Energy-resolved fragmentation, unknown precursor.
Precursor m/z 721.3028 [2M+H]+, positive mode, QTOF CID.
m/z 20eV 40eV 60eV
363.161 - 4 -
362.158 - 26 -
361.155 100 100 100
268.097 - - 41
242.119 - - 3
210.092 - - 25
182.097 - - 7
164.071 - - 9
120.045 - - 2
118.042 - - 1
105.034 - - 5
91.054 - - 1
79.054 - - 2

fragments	361.155 C22H21N2O3+, 268.097 C16H14NO3+, 210.092 C14H12NO+
formula	C22H20N2O3
smiles	O=C(Nc1ccccc1)c1ccc(CN2C(=O)C3CC=CCC3C2=O)cc1
